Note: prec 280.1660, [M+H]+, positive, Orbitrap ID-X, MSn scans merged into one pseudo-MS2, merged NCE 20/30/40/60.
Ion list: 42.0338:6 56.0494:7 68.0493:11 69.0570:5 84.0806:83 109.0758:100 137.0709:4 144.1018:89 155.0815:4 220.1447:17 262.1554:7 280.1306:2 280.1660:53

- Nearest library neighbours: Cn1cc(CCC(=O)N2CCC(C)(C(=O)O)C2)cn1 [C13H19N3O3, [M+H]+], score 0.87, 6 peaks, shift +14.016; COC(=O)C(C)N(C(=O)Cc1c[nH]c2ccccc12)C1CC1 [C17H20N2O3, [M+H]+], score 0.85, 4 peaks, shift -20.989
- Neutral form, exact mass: 279.1583
- So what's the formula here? C14H21N3O3
- Main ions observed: 262.1554 C14H20N3O2+; 220.1447 C12H18N3O+; 144.1018 C7H14NO2+; 109.0758 C6H9N2+; 84.0806 C5H10N+; 68.0493 C4H6N+; 56.0494 C3H6N+; 42.0338 C2H4N+
- Detected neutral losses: H2O (water) to 262.1554, C2H4O2 (acetic acid) to 220.1447
- What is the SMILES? Cc1n[nH]c(C)c1CC(=O)N1CCCCC1CC(=O)O
- Compound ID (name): 2-{1-[2-(3,5-dimethyl-1H-pyrazol-4-yl)acetyl]piperidin-2-yl}acetic acid
